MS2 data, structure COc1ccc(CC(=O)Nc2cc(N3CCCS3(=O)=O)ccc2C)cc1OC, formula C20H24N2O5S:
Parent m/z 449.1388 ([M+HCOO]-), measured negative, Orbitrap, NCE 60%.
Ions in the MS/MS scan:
S (above 30% of base peak) at m/z 136.0522 [C8H8O2-].
M (5-30%) at m/z 44.9977	63.9618 [O2S-]	90.9853 [C2H3O2S-]	121.0288 [C7H5O2-].
W (below 5%) at m/z 162.0315 [C9H6O3-]	168.0418	311.1391 [C18H19N2O3-].
